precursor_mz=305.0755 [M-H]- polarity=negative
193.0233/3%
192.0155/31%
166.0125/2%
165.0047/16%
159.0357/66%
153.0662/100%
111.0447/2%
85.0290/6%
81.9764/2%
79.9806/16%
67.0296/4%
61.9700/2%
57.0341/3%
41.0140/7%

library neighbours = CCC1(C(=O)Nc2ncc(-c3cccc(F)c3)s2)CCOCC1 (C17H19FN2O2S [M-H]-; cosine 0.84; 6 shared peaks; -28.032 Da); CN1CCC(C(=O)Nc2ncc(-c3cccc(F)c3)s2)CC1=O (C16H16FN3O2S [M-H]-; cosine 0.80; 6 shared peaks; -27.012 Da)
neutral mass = 306.0838
formula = C15H15FN2O2S
precursor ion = C15H14FN2O2S-
smiles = CC1OCCC1C(=O)Nc1ncc(-c2ccc(F)cc2)s1
name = N-[5-(4-fluorophenyl)-1,3-thiazol-2-yl]-2-methyloxolane-3-carboxamide
instrument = Orbitrap ID-X
collision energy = NCE 60
